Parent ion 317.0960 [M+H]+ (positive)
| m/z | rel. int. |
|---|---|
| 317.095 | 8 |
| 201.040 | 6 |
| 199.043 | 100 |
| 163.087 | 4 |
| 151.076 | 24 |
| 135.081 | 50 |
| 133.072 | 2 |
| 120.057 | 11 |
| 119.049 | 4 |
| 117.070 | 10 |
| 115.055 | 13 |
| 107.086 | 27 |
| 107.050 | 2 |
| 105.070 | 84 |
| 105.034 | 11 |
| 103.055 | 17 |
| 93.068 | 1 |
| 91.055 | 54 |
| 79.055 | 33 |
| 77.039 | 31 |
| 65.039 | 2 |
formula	C16H16N2O3S
fragments	199.043 C9H11O3S+; 135.081 C9H11O+; 115.055 C9H7+; 107.086 C8H11+; 105.070 C8H9+; 103.055 C8H7+; 91.055 C7H7+; 77.039 C6H5+
diagnostic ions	77.039 = phenyl
rdbe	10
smiles	c1cccc2ncn(S(=O)(=O)c3ccc(OC)c(C)c3C)c12
name	1-(4-methoxy-2,3-dimethylbenzenesulfonyl)-1H-1,3-benzodiazole
instrument	Bruker timsTOF Pro 2
collision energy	20/40/60 eV combined
ccs	169.1
